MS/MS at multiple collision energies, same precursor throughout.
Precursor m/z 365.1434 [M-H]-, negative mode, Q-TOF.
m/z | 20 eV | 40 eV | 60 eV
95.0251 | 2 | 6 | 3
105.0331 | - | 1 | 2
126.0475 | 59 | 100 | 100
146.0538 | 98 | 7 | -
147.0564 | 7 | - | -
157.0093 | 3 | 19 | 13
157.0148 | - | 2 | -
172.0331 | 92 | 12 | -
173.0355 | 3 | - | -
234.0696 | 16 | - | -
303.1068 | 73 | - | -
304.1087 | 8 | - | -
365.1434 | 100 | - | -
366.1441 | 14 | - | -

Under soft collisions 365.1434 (C17H19F2N4O3-) leads; under hard collisions 126.0475 (C5H5FN3-) leads.
1. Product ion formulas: 303.1068 C15H13F2N4O-, 172.0331 C6H4F2N3O-, 146.0538 C5H6F2N3-, 126.0475 C5H5FN3-
2. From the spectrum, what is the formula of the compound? C17H20F2N4O3
3. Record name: 3-[3-(difluoromethyl)-1-methyl-1H-pyrazol-4-yl]-1-[(2-phenyl-1,4-dioxan-2-yl)methyl]urea
4. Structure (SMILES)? Cn1cc(NC(=O)NCC2(c3ccccc3)COCCO2)c(C(F)F)n1
